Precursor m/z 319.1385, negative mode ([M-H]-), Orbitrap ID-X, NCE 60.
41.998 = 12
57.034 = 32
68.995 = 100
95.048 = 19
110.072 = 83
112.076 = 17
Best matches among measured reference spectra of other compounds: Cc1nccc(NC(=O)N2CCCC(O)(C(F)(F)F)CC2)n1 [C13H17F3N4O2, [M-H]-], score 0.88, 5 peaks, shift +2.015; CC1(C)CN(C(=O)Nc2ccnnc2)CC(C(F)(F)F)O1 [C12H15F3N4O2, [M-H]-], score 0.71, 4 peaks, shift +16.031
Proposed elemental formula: C13H19F3N4O2
Peak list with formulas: 110.072 C5H8N3-; 68.995 CF3-; 57.034 C3H5O-
Motif-indicating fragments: 41.998 = cyanate
Can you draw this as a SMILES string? Cc1cc(NC(=O)N2CCCC(O)(C(F)(F)F)CC2)n(C)n1
